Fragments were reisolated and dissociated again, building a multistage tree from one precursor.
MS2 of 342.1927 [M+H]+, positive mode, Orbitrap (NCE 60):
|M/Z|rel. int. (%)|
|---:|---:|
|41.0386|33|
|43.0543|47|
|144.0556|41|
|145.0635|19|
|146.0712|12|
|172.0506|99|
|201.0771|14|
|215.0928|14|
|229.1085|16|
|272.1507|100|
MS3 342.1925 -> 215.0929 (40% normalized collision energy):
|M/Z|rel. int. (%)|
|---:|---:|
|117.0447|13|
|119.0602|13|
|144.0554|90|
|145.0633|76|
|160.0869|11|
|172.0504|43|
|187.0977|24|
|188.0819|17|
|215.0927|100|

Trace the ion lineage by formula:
C18H24N5O2+ -(C7H13NO)-> C11H11N4O+
formula: C18H23N5O2
smiles: CC(C)C(=O)N1CCCN(C(=O)c2ccnc(-n3ccnc3)c2)CC1
